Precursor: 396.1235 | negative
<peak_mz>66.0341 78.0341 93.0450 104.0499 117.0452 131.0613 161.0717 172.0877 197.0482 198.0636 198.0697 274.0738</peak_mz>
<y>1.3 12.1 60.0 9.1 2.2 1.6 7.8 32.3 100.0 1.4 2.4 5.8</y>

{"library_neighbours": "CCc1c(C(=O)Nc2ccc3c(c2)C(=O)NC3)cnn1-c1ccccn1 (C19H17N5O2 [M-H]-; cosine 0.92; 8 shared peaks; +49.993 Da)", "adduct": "[M-H]-", "neutral_mass": "397.1306", "candidate_formulas": "C20H20ClN5O2 (+0.6 ppm), C19H25Cl2N3O2 (-4.0 ppm), C14H28Cl2F3N3S (-6.4 ppm), C14H19N7O7 (-9.6 ppm); 134 CHNOPSFCl formulas within 10 ppm", "formula": "C20H20ClN5O2", "fragments": "197.0482 C9H10ClN2O-; 172.0877 C10H10N3-; 161.0717 C9H9N2O-; 93.0450 C5H5N2-; 78.0341 C5H4N-", "groups": "amide, benzene ring, pyridine, pyrazole, aryl chloride", "smiles": "CCc1c(C(=O)Nc2ccc(Cl)c(C(=O)N(C)C)c2)cnn1-c1ccccn1", "instrument": "Bruker timsTOF Pro 2", "collision_energy": "40 eV", "ccs": "224.4"}
